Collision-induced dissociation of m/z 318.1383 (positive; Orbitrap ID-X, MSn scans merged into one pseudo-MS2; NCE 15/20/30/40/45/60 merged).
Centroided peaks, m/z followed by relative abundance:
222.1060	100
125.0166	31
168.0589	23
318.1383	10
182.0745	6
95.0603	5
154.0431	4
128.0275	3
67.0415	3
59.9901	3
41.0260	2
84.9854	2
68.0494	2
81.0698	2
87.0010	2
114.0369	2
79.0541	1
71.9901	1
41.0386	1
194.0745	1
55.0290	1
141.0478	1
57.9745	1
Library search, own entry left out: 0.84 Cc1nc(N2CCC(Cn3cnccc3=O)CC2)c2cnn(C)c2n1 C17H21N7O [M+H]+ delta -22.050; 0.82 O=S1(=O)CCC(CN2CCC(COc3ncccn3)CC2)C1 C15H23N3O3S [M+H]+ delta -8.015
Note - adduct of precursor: [M+H]+
Suggest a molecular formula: C15H19N5OS
Product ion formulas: 222.1060 C11H16N3S+, 168.0589 C7H10N3S+, 125.0166 C5H5N2S+
Resolved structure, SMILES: c1cnc(OCC2CCCN(c3nnc(C4CC4)s3)C2)nc1
